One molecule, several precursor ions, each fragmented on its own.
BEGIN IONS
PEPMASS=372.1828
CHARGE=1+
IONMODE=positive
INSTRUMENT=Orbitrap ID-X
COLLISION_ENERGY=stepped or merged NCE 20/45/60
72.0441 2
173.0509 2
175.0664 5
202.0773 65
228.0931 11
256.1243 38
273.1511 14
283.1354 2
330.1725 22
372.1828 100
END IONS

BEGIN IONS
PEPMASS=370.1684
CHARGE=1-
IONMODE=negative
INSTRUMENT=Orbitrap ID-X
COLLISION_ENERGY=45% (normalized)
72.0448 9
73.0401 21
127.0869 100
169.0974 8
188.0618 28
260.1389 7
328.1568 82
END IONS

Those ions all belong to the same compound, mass 371.1755 from 372.1828 as [M+H]+, 371.1757 from 370.1684 as [M-H]-.
Q: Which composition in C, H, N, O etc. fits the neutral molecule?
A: C19H22FN5O2
Q: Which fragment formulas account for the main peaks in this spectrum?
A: from the [M-H]- precursor, 328.1568 C17H19FN5O-, 73.0401 C2H5N2O-
Q: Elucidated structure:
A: CC(=O)NCC(=O)NC1CCN(c2ccc(-c3cccc(F)c3)nn2)CC1
